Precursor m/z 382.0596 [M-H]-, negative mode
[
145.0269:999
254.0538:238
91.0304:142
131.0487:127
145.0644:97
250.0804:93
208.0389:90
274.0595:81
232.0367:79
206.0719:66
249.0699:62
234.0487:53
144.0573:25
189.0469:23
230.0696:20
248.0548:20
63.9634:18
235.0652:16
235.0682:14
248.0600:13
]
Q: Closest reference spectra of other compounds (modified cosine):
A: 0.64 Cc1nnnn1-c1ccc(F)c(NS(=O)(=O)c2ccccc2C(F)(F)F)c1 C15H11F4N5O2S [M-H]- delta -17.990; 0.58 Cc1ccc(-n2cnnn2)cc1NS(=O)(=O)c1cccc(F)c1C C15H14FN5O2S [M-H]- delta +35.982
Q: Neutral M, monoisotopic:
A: 383.0664
Q: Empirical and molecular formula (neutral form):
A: C15H12F3N5O2S
Q: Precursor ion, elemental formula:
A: C15H11F3N5O2S-
Q: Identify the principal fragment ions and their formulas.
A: 145.0269 C7H4F3-
Q: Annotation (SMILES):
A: Cc1nnnn1-c1cccc(NS(=O)(=O)c2ccccc2C(F)(F)F)c1
Q: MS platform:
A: Bruker timsTOF Pro 2
Q: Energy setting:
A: 60 eV
Q: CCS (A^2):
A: 175.9
